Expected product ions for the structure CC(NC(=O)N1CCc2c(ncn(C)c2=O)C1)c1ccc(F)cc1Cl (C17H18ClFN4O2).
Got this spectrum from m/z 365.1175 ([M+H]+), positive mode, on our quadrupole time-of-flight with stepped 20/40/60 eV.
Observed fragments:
HIGH:
157.022 [C8H7ClF+]	192.078 [C9H10N3O2+]	209.104 [C9H13N4O2+]
MID:
92.050	101.039 [C8H5+]	102.047	121.045 [C8H6F+]	137.016	149.072	166.099
LOW:
108.045 [C6H6NO+]
